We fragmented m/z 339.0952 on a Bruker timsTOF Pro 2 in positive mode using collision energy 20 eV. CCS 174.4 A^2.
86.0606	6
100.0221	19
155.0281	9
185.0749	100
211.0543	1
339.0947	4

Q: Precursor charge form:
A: [M+H]+
Q: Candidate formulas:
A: C13H17ClF6O (+2.1 ppm), C14H18N4O2S2 (+2.4 ppm), C13H14N4O7 (+5.0 ppm); 101 CHNOPSFCl formulas within 10 ppm
Q: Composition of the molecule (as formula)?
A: C14H18N4O2S2
Q: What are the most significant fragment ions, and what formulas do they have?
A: 185.0749 C8H13N2OS+, 155.0281 C6H7N2OS+, 100.0221 C4H6NS+
Q: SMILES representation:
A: Cc1csc(C2COCCN2C(=O)NCCc2cscn2)n1
